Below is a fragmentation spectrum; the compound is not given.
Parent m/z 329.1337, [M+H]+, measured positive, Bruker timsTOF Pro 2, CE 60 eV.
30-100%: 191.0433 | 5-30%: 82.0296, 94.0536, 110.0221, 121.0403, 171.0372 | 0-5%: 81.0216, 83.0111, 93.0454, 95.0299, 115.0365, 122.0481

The [M+H]+ assignment implies a neutral mass of 329.1337 - 1.0073 = 328.1264 Da.
Of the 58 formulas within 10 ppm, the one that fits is C13H15F3N6O (+1.5 ppm, RDBE 8).
Given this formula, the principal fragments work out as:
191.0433 C7H6F3N2O+, loss of C6H10N4
171.0372 C7H5F2N2O+, loss of C6H11FN4
121.0403 C6H5N2O+, loss of C7H11F3N4
83.0111 C2H2F3+, loss of C11H14N6O
Substructure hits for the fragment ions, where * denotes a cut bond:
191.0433 *C(=O)c1cn(CC(F)(F)F)nc1C
121.0403 *Cn1cc(C(*)=O)c(C)n1
83.0111 *CC(F)(F)F
Thus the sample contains N-(4-cyclopropyl-5-methyl-4H-1,2,4-triazol-3-yl)-3-methyl-1-(2,2,2-trifluoroethyl)-1H-pyrazole-4-carboxamide (C13H15F3N6O), drawn as Cc1nn(CC(F)(F)F)cc1C(=O)Nc1nnc(C)n1C1CC1.
